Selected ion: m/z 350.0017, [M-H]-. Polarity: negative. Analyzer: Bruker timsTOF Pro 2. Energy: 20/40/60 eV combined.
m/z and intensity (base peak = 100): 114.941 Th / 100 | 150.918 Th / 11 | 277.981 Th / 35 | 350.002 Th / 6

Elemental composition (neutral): C13H15Cl2NO4S. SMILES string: O=C(O)CCN(CC1CCCO1)C(=O)c1cc(Cl)sc1Cl.
